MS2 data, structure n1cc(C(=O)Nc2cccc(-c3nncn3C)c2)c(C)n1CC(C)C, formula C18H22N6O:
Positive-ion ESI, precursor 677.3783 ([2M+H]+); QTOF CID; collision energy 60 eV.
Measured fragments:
30-100%	339.1939 [C18H23N6O+]
5-30%	174.1033 [C10H12N3+] / 201.0780 [C10H9N4O+] / 283.1302 [C14H15N6O+]
0-5%	139.1230 [C8H15N2+] / 165.1019 [C9H13N2O+]
CCS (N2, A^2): 264.9
